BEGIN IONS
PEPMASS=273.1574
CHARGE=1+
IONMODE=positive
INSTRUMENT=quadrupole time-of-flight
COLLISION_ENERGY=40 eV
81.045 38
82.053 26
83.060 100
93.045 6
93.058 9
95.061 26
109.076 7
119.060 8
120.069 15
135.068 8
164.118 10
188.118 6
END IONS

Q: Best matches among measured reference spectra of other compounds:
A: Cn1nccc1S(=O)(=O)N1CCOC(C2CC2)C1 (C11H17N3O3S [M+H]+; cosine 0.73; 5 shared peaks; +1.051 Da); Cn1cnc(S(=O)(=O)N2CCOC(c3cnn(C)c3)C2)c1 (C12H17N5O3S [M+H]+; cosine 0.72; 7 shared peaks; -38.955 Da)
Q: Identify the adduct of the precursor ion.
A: [M+H]+
Q: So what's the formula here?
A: C12H16N8
Q: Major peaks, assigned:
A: 83.060 C4H7N2+; 82.053 C4H6N2+; 81.045 C4H5N2+
Q: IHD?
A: 9
Q: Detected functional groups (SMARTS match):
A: pyrazole
Q: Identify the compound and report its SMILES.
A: Cc1cnn(C(C)C(C)Nc2ccc3nnnn3n2)c1
